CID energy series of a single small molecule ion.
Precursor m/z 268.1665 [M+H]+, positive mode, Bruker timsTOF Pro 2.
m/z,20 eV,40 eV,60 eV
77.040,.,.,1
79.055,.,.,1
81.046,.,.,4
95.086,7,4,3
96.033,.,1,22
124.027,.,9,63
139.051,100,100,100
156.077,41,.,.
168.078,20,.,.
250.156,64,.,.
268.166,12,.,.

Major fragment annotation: 250.156 C13H20N3O2+, 168.078 C7H10N3O2+, 156.077 C6H10N3O2+, 139.051 C6H7N2O2+, 124.027 C5H4N2O2+, 96.033 C4H4N2O+
MolecularFormula: C13H21N3O3
Give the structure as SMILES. COc1cc(C(=O)NCC2CCCCC2O)nn1C
